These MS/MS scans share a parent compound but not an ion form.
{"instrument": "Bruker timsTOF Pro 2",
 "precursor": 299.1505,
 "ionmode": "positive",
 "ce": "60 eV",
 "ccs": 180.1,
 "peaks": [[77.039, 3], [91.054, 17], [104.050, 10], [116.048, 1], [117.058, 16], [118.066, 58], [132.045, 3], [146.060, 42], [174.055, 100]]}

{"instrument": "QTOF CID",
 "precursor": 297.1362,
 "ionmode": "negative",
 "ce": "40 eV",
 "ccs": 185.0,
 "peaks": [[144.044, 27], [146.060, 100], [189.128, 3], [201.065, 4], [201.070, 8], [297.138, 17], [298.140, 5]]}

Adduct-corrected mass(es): 298.1432 from 299.1505 as [M+H]+; 298.1435 from 297.1362 as [M-H]-.
Question: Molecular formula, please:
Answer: C16H18N4O2
Question: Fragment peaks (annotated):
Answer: from the [M-H]- precursor, 201.065 C11H9N2O2-; 146.060 C9H8NO-; 144.044 C9H6NO-
Question: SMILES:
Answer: O=C1CCc2cc(C(=O)NCCCn3ccnc3)ccc2N1
